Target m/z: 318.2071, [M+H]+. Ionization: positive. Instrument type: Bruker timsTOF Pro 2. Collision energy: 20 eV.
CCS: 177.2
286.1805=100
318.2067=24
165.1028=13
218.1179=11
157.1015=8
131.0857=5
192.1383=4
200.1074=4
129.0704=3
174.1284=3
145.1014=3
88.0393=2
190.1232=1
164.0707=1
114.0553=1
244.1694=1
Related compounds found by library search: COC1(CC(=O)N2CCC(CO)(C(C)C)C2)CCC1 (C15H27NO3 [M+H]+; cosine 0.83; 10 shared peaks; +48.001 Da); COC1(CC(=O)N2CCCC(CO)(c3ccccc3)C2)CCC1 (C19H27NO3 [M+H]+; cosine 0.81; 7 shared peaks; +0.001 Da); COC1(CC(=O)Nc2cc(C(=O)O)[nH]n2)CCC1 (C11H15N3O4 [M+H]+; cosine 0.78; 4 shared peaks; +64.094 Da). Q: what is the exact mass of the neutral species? 317.1991. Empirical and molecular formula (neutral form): C19H27NO3. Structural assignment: COC1(CC(=O)N2CCC(c3ccccc3)C(CO)C2)CCC1.
